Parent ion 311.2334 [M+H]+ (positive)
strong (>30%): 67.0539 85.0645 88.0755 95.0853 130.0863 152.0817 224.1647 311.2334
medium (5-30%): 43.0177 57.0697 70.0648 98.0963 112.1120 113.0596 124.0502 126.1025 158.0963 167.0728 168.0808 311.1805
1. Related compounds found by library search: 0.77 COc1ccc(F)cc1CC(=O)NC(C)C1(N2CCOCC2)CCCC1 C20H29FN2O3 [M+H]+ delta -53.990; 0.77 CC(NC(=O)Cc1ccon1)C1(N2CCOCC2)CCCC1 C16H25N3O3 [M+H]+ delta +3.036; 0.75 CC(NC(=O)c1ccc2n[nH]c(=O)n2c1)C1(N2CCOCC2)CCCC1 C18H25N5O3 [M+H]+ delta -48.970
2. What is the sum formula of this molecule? C17H30N2O3
3. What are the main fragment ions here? 224.1647 C13H22NO2+; 130.0863 C6H12NO2+; 95.0853 C7H11+
4. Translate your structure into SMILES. O=C(NCC1(N2CCOCC2)CCCCC1)C1CCCOC1
5. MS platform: Orbitrap ID-X
6. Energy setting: stepped or merged NCE 20/30/60
